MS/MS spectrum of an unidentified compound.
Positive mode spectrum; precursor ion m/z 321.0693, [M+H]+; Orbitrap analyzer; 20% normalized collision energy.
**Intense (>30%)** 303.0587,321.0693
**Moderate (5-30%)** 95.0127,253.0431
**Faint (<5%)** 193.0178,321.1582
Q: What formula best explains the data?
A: C18H12N2O2S
Q: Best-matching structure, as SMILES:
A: O=C(Nc1ccccc1-c1nc2ccccc2s1)c1ccco1
Q: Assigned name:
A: N-[2-(1,3-benzothiazol-2-yl)phenyl]furan-2-carboxamide
